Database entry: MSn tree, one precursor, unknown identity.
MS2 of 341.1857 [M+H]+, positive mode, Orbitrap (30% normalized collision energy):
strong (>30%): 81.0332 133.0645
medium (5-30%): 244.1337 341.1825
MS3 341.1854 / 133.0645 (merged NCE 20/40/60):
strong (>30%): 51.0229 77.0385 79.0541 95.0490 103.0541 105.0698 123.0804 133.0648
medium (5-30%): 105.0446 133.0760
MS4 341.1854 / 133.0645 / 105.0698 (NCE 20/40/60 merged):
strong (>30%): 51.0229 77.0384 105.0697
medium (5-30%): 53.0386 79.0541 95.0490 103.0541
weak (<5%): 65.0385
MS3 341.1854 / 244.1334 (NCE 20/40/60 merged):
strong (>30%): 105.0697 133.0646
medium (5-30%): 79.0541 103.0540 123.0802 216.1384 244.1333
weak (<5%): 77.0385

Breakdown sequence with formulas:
C20H25N2O3+, minus C11H16N2O2 gives C9H9O+, minus CO gives C8H9+
C20H25N2O3+, minus C5H7NO gives C15H18NO2+
Give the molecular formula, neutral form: C20H24N2O3. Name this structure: 1-(3,5-DIMETHYLBENZOYL)-N-[(FURAN-2-YL)METHYL]PIPERIDINE-3-CARBOXAMIDE. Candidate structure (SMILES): Cc1cc(C)cc(C(=O)N2CCCC(C(=O)NCc3ccco3)C2)c1.
